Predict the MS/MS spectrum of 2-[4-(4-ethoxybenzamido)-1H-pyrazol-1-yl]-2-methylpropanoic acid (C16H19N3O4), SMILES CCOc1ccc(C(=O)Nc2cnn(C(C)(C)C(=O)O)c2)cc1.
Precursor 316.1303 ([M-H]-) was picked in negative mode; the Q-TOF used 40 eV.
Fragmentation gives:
strong (>30%): 81.0464 92.0279 120.0227 201.0669 226.0626
medium (5-30%): 93.0354 108.0574 121.0660 159.0316 160.0400 188.0697 200.0470 201.0526 228.0773 230.0924 245.1328
